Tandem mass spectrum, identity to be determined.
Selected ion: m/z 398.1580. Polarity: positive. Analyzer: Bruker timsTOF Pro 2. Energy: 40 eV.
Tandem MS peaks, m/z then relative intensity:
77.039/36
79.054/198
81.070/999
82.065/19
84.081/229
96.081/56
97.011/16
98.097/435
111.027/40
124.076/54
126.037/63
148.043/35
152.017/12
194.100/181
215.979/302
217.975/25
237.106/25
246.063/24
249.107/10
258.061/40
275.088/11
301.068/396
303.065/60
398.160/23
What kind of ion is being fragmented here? [M+H]+
Which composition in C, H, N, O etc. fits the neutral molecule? C18H27N3O3S2
Structure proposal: CC12CC(CN1C(=O)NCCc1ccc(S(=O)(=O)N3CCCCC3)s1)C2
